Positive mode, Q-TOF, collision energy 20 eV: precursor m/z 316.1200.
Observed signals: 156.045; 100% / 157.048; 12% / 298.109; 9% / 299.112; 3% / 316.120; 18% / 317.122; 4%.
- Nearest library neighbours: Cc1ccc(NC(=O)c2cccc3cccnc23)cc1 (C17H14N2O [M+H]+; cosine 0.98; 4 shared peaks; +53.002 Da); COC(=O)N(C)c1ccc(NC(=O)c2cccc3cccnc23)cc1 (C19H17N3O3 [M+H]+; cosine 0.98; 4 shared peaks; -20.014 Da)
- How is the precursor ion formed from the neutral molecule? [M+H]+
- Empirical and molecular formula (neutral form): C18H13N5O
- Interpreted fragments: 298.109 C18H12N5+, 156.045 C10H6NO+
- Which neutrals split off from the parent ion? H2O (water) to 298.109
- Substructures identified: amide, benzene ring, pyridine
- Best-matching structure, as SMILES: O=C(Nc1cccc(-c2nnc[nH]2)c1)c1cccc2cccnc12
- Identified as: N-[3-(4H-1,2,4-triazol-3-yl)phenyl]quinoline-8-carboxamide
